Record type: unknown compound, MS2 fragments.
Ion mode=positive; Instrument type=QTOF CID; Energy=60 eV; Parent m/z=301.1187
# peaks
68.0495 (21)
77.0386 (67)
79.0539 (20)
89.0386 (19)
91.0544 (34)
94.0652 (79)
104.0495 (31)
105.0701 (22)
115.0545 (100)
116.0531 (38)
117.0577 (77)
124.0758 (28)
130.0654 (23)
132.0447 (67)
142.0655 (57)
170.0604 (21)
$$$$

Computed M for [M+H]+: 301.1187 - 1.0073 = 300.1114
Searched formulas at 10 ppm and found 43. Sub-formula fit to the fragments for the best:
C9H16N8O2S -0.9 ppm, 94%
C16H16N2O4 +1.4 ppm, 92%
C14H18F2N2OS +2.1 ppm, 94%
C9H13FN8O3 +6.5 ppm, 95%
C14H13FN6O -6.9 ppm, 95%
Equal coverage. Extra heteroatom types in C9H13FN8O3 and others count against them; C16H16N2O4 stands (+1.4 ppm, RDBE 10).
Major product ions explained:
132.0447 C8H6NO+, loss of C8H11NO3
124.0758 C7H10NO+, loss of C9H7NO3
117.0577 C8H7N+, loss of C8H10NO4
104.0495 C7H6N+, loss of C9H11NO4
94.0652 C6H8N+, loss of C10H9NO4
91.0544 C7H7+, loss of C9H10N2O4; benzyl/tropylium
79.0539 C6H7+, loss of C10H10N2O4
77.0386 C6H5+, loss of C10H12N2O4; phenyl
68.0495 C4H6N+, loss of C12H11NO4
Suggested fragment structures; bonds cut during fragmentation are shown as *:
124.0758 *c1oc(C2CC2)nc1C
104.0495 *Cc1cccc(N*)c1
94.0652 *Nc1cccc(*)c1
91.0544 *Cc1cccc(*)c1
Match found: C16H16N2O4 / Cc1nc(C2CC2)oc1C(=O)Nc1cccc(CC(=O)O)c1
